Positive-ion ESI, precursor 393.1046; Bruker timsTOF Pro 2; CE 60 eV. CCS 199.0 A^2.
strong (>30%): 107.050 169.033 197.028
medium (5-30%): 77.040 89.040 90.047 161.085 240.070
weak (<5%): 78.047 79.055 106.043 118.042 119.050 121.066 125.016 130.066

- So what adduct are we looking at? [M+H]+
- So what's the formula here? C19H21ClN2O3S
- Note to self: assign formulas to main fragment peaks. 197.028 C9H9O3S+, 169.033 C8H9O2S+, 90.047 C7H6+
- Key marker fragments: 77.040 = phenyl
- Predicted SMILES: Cc1ccc(S(C)(=O)=O)cc1C(=O)N1CCNCC1c1cccc(Cl)c1
- Best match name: 2-(3-chlorophenyl)-1-(5-methanesulfonyl-2-methylbenzoyl)piperazine
